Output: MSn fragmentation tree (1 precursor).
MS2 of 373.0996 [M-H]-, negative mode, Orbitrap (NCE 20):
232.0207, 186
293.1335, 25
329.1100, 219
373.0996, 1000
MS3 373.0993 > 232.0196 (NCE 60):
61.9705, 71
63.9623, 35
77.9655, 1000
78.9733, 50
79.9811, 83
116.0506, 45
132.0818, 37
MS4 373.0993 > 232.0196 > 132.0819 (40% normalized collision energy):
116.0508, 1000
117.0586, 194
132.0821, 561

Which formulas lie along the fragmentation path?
C16H22ClN2O4S- -(C7H11NO2)-> C9H11ClNO2S-
formula: C16H23ClN2O4S
smiles: CC(C)c1ccc(Cl)c(S(=O)(=O)NC2CCN(CC(=O)O)CC2)c1
